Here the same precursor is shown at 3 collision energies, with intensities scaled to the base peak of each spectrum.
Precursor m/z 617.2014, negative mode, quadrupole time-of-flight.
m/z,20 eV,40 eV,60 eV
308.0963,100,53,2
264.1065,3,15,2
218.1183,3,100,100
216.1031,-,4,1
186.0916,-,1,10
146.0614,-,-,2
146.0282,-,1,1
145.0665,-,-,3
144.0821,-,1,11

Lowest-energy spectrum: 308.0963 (C15H18NO4S-) on top. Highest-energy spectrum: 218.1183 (C13H16NO2-) on top.
- By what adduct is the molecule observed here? [2M-H]-
- Propose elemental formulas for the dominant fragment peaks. 308.0963 C15H18NO4S-, 264.1065 C14H18NO2S-, 218.1183 C13H16NO2-, 186.0916 C12H12NO-, 144.0821 C10H10N-
- What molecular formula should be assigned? C15H19NO4S
- In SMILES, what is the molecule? COc1ccccc1CCC(=O)NC1(C(=O)O)CCSC1
